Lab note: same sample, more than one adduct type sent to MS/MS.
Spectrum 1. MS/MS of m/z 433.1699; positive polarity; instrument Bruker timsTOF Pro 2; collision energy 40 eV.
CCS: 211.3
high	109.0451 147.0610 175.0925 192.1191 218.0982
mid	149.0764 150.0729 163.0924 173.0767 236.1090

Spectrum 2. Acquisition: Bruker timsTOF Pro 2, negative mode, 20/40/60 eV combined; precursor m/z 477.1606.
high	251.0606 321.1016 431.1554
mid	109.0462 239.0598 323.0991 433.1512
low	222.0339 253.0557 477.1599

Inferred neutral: 432.1626 from 433.1699 as [M+H]+, 432.1624 from 477.1606 as [M+HCOO]-
formula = C23H26ClFN2O3
fragments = from the [M+HCOO]- precursor, 431.1554 C23H25ClFN2O3-, 321.1016 C16H18ClN2O3-, 239.0598 C11H12ClN2O2-, 109.0462 C7H6F-
smiles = O=C(NC1CCOC1c1ccc(Cl)cc1)N1CCC(O)(Cc2ccc(F)cc2)CC1
